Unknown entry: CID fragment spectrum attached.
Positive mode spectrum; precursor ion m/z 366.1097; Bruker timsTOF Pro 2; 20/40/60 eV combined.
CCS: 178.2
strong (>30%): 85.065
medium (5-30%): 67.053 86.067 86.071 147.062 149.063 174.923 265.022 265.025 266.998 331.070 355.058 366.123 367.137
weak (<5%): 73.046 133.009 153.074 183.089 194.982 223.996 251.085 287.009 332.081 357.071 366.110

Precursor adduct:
[M+NH4]+
What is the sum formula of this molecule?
C14H15F3N2O3S
Name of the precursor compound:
N-(2-cyanoethyl)-2,4,5-trifluoro-N-(oxan-4-yl)benzene-1-sulfonamide
SMILES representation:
N#CCCN(C1CCOCC1)S(=O)(=O)c1cc(F)c(F)cc1F
